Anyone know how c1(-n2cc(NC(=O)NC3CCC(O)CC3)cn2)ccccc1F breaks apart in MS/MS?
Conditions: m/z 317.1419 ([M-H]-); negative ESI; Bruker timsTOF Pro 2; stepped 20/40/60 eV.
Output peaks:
[
peak 120.033 / 0.02
peak 140.071 / 0.32 (C7H10NO2-)
peak 149.052 / 0.62
peak 176.063 / 1.00 (C9H7FN3-)
peak 317.143 / 0.67 (C16H18FN4O2-)
]
CCS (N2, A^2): 184.3
